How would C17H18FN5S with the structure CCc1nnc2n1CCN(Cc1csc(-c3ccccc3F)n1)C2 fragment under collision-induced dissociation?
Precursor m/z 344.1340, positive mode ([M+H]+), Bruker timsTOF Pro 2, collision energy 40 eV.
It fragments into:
MAJOR [above 30% of base peak]: 152.106 [C7H12N4+] / 192.028 [C10H7FNS+] | MODERATE [5-30%]: 70.997 / 122.041 / 124.088 [C6H10N3+] / 137.083 [C6H9N4+] / 151.099 [C7H11N4+] | MINOR [below 5%]: 344.135 [C17H19FN5S+]
